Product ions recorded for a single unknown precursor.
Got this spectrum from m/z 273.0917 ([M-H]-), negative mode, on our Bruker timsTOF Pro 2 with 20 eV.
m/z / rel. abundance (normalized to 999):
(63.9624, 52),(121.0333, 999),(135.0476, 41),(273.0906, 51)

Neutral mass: 274.0987
Which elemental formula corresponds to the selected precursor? C11H17N2O4S-
Propose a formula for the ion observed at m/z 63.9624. O2S-
Name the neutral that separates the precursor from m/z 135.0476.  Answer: C6H6N2O2
Deduce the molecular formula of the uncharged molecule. C11H18N2O4S
Number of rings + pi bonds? 4
Suggested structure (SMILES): O=S(=O)(CCNC(=O)c1cc(C)no1)C(C)(C)C
